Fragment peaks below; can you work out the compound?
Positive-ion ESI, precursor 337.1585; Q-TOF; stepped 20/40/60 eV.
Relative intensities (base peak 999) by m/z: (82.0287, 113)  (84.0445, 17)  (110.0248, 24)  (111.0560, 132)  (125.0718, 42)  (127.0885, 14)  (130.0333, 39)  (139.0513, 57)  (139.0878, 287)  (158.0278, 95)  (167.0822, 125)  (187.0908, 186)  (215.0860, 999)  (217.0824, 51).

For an [M+H]+ ion, the uncharged species has mass 337.1585 - 1.0073 = 336.1512 Da.
Of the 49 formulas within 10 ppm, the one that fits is C17H24N2O3S (+1.4 ppm, RDBE 7).
Explained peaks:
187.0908 C8H15N2OS+, loss of C9H10O2
167.0822 C8H11N2O2+, loss of C9H14OS
139.0878 C7H11N2O+, loss of C10H14O2S
111.0560 C5H7N2O+, loss of C12H18O2S
82.0287 C4H4NO+, loss of C13H21NO2S
Likely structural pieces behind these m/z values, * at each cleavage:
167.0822 *CCCN1C(=O)NC(CC*)C1=O
Result: 3-[3-(2,5-dimethylphenoxy)propyl]-5-[2-(methylsulfanyl)ethyl]imidazolidine-2,4-dione | C17H24N2O3S | c1c(C)ccc(C)c1OCCCN1C(=O)NC(CCSC)C1=O
